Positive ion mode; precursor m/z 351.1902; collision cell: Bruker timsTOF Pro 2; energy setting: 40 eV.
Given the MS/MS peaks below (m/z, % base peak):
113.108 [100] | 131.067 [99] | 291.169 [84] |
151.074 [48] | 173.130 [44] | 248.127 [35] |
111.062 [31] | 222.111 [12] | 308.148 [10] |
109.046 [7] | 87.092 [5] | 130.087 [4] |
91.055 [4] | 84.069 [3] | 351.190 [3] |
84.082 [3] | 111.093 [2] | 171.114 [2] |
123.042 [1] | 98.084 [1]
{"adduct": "[M+H]+", "formula": "C16H25F3N2O3", "groups": "carboxylic acid, amide, tertiary amine, piperazine, trifluoromethyl", "smiles": "CC(CC(=O)O)N1CCN(C(=O)C2CCCC(C(F)(F)F)C2)CC1"}
